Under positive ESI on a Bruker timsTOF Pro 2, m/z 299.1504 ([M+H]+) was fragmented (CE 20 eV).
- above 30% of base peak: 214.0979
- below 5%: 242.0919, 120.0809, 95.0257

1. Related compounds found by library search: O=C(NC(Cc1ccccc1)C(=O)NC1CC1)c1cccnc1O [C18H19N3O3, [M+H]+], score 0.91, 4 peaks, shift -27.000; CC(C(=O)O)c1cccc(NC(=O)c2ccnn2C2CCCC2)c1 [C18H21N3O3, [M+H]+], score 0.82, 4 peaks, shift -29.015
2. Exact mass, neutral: 298.1430
3. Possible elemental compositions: C16H18N4O2 (+0.5 ppm), C15H23ClN2O2 (-5.6 ppm), C9H23N4O5P (+8.4 ppm); 29 CHNOPSFCl formulas within 10 ppm
4. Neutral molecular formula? C16H18N4O2
5. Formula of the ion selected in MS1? C16H19N4O2+
6. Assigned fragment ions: 242.0919 C13H12N3O2+, 214.0979 C12H12N3O+, 95.0257 C4H3N2O+
7. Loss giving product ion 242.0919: C3H7N
8. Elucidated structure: c1c[nH]nc1C(=O)NC(Cc1ccccc1)C(=O)NC1CC1
